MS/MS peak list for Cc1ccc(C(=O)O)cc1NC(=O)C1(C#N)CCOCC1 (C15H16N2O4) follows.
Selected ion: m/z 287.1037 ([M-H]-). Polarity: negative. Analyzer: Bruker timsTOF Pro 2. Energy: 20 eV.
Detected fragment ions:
176.0351 | 100
132.0456 | 13
287.1035 | 10
110.0606 | 9
CCS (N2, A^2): 167.2
